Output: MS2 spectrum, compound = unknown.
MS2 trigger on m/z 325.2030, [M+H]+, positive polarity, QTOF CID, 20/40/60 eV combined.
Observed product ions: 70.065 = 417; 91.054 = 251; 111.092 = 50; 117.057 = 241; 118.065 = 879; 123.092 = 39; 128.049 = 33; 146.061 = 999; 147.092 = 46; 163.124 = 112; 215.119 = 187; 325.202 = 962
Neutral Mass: 324.1950
Precursor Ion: C19H25N4O+
Fragments: 215.119 C13H15N2O+; 163.124 C10H15N2+; 146.061 C9H8NO+; 118.065 C8H8N+; 117.057 C8H7N+; 111.092 C6H11N2+; 91.054 C7H7+; 70.065 C4H8N+
Diagnostic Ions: 70.065 = pyrrolinium (proline/pyrrolidine immonium)
Formula: C19H24N4O
Rdbe: 10
Groups: amide; pyridine; pyrrolidine; pyrazole
Smiles: Cc1nn(C)c(C)c1C1CCCN1C(=O)C1CC1c1cccnc1
